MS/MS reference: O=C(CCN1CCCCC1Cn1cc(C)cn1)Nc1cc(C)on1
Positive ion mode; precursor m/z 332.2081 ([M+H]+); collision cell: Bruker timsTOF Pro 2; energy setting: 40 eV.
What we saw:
{[82.0653, 13] [C5H8N+] | [98.0966, 8] [C6H12N+] | [99.0555, 6] [C4H7N2O+] | [110.0965, 100] [C7H12N+] | [111.0549, 3] [C5H7N2O+] | [153.0660, 14] [C7H9N2O2+] | [192.1498, 12] [C11H18N3+]}
Ion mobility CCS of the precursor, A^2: 178.4
